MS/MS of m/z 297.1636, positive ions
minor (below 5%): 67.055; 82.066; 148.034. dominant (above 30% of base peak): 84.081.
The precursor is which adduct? [M+H]+. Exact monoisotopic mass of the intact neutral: 296.1558. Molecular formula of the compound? C15H24N2O2S. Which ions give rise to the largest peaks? 84.081 C5H10N+, 82.066 C5H8N+, 67.055 C5H7+. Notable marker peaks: 84.081 = tetrahydropyridinium (piperidine type). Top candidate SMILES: CC(C)c1ccccc1S(=O)(=O)N(C)C1CCNCC1. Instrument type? Bruker timsTOF Pro 2. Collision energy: 40 eV. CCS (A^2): 168.5.
